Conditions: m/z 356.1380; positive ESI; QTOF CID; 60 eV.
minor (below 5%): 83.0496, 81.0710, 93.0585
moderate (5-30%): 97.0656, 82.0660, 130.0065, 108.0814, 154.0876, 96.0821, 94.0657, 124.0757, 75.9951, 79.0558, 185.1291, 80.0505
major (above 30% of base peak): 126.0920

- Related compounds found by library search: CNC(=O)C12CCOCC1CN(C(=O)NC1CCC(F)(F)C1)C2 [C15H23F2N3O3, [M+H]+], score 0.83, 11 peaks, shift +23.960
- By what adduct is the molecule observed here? [M+H]+
- Neutral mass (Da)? 355.1299
- Neutral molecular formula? C16H22ClN3O4
- What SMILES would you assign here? CNC(=O)C12CCOCC1CN(C(=O)CCc1c(C)noc1Cl)C2
